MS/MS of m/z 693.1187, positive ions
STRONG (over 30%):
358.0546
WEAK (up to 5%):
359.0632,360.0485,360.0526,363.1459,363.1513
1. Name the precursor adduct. [2M+Na]+
2. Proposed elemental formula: C16H17NO3S2
3. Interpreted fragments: 358.0546 C16H17NNaO3S2+
4. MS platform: Bruker timsTOF Pro 2
5. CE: 20 eV
6. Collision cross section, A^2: 249.4
